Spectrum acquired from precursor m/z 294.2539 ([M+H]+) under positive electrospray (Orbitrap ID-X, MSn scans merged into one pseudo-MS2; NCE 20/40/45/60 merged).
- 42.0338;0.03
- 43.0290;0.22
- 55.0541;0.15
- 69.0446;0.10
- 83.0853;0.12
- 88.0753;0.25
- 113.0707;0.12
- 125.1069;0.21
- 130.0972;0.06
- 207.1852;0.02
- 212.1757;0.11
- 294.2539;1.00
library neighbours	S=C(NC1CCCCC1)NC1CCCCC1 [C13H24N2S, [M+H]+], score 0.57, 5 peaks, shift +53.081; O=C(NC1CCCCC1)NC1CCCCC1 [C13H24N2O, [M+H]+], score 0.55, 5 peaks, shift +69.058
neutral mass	293.2467
formula	C17H31N3O
fragments	125.1069 C7H13N2+, 113.0707 C5H9N2O+, 88.0753 C4H10NO+, 83.0853 C6H11+, 55.0541 C4H7+
groups	guanidine, morpholine
smiles	C1CCCCC1N=C(NC1CCCCC1)N1CCOCC1
